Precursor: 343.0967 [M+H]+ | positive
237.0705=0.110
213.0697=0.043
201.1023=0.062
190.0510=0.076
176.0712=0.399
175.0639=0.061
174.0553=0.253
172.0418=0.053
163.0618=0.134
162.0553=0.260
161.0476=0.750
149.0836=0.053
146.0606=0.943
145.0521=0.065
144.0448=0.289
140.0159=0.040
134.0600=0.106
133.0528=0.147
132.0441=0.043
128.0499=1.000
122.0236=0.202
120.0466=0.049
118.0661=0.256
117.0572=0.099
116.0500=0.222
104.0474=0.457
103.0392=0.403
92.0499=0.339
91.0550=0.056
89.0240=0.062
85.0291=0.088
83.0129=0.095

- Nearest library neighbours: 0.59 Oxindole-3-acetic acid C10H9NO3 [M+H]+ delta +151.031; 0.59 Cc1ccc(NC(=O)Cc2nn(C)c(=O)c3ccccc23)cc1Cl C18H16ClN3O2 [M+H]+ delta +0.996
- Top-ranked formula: C14H18N2O6S
- Can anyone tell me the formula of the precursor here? C14H19N2O6S+
- What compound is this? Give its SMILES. COC(C)(C(=O)O)C(=O)Nc1cccc(S(=O)(=O)NC2CC2)c1
- What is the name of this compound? 2-{[3-(cyclopropylsulfamoyl)phenyl]carbamoyl}-2-methoxy-2-methylacetic acid
- Instrument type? Bruker timsTOF Pro 2
- CE: 40 eV
- Collision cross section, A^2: 186.1
